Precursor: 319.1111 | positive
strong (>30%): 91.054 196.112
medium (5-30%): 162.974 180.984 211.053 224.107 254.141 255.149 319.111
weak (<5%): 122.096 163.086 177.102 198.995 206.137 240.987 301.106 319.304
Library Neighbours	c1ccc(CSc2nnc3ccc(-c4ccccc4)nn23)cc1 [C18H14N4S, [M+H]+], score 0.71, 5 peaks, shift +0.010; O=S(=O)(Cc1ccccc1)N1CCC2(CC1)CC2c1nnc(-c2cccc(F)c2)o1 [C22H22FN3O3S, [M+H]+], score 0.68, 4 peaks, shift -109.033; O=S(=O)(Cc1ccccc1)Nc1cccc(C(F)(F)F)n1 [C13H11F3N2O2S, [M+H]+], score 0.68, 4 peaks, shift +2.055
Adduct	[M+H]+
Formula	C16H18N2O3S
Diagnostic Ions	91.054 = benzyl/tropylium
Smiles	CNC(=O)Cc1ccc(NS(=O)(=O)Cc2ccccc2)cc1
Instrument	Orbitrap ID-X
Collision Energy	NCE 20%
